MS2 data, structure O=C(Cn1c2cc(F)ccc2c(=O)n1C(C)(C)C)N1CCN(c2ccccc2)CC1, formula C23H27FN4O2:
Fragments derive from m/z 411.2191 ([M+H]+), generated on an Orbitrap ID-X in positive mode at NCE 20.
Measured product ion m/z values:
**Big peaks, > 30 %** 163.123 / 193.041 / 355.156 / 411.218
**Mid-size peaks, 5–30 %** 249.103
**Small peaks, ≤ 5 %** 153.046 / 203.118
